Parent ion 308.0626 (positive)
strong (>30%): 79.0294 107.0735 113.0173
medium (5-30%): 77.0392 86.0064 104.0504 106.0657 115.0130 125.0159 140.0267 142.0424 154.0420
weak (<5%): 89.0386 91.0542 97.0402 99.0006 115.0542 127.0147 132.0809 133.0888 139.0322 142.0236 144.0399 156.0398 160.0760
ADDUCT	[M+H]+
FORMULA	C14H14ClN3OS
FRAGMENTS	113.0173 C4H5N2S+; 107.0735 C7H9N+; 79.0294 C4H3N2+
GROUPS	amide; thioether; benzene ring; pyrimidine; aryl chloride
SMILES	Cc1ccc(NC(=O)CCSc2ncccn2)cc1Cl
INSTRUMENT	Bruker timsTOF Pro 2
COLLISION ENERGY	60 eV
CCS	171.8
